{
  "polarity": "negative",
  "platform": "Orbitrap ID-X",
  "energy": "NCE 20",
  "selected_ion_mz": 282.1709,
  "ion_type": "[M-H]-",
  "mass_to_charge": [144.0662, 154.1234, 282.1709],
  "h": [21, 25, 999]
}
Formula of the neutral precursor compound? C15H25NO4. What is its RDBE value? 4. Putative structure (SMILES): C1CC(O)(C(=O)O)CCN1C(=O)CC1CCCCCC1.
